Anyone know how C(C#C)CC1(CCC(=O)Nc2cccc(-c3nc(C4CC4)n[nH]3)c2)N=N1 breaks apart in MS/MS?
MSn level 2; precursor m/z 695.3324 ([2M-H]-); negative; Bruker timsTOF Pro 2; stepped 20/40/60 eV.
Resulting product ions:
198.091 70
199.099 408 C11H11N4-
225.079 531 C12H9N4O-
319.158 275 C19H19N4O-
347.164 999 C19H19N6O-
Collision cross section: 268.1
